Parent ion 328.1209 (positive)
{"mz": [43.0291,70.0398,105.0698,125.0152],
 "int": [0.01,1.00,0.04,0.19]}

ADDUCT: [M+H]+
CANDIDATE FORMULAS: C9H19F5N3O2P (+0.4 ppm), C13H23F2NO2S2 (-0.6 ppm), C18H18ClN3O (-0.7 ppm), C15H21NO5S (-1.3 ppm), C13H15F2N5O3 (-2.1 ppm); 22 CHNOPSFCl formulas within 5 ppm
FORMULA: C18H18ClN3O
FRAGMENTS: 125.0152 C7H6Cl+, 105.0698 C8H9+, 70.0398 C2H4N3+
CLASS: Linear 1,3-diarylpropanoids
GROUPS: alcohol; benzene ring; aryl chloride
NAME: Brassinazole
SMILES: CC(O)(c1ccccc1)C(Cc1ccc(Cl)cc1)n1cncn1
INSTRUMENT: Orbitrap ID-X
COLLISION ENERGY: 60% (normalized)
